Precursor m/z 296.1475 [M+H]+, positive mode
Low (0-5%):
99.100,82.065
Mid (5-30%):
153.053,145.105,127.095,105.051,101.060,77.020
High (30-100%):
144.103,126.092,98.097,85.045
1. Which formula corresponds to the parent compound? C13H20F3NO3
2. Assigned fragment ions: 144.103 C7H14NO2+, 126.092 C7H12NO+, 98.097 C6H12N+
3. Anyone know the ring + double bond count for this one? 3
4. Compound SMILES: FC(F)(F)C(C)(C)CC(=O)N1CCCC(C(=O)O)C1C
5. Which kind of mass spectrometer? Bruker timsTOF Pro 2
6. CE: 40 eV
7. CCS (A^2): 156.7
